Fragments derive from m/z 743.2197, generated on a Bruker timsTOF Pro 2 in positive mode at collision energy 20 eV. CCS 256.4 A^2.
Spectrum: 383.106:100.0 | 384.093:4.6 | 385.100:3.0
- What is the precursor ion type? [2M+Na]+
- Exact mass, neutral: 360.1155
- Formula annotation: C15H21FN2O5S
